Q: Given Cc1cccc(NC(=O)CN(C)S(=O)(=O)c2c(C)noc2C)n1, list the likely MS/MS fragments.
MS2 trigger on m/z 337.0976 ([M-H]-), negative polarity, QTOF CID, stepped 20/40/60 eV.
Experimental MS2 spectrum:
96.0461: I = 34 (C5H6NO-); 107.0588: I = 13; 107.0628: I = 18 (C6H7N2-); 107.0679: I = 3; 136.0403: I = 15; 156.0232: I = 11; 160.0069: I = 100 (C5H6NO3S-); 183.0549: I = 11; 223.0465: I = 9; 223.0508: I = 15; 223.0538: I = 11; 224.0596: I = 11; 224.0626: I = 9; 337.0990: I = 21 (C14H17N4O4S-)
CCS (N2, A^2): 172.2
